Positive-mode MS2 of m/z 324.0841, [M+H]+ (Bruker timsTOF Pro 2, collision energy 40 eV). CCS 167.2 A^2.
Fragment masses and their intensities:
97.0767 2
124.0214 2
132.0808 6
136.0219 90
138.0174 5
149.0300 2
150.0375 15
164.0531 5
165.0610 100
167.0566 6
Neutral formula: C14H17N3O2S2
Inferred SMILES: c1c(S(=O)(=O)N2CC(C)Sc3ccccc32)nc(C)n1C
